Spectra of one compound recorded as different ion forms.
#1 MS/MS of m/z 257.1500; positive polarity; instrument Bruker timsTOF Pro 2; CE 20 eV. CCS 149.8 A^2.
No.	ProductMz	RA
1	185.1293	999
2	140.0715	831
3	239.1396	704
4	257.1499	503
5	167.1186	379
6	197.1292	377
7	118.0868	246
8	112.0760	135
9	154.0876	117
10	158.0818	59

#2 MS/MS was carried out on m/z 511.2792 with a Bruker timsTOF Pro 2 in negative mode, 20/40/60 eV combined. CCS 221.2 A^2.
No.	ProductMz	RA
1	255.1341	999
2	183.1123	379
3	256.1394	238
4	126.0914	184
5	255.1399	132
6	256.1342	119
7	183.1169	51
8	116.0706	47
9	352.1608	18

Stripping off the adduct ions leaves 256.1427 from 257.1500 as [M+H]+; 256.1432 from 511.2792 as [2M-H]-.
1. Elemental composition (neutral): C12H20N2O4
2. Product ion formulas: from the [2M-H]- precursor, 255.1341 C12H19N2O4-, 183.1123 C9H15N2O2-, 126.0914 C7H12NO-, 116.0706 C5H10NO2-
3. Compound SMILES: CCN(CCC(=O)O)C(=O)C1CCN(C)C(=O)C1
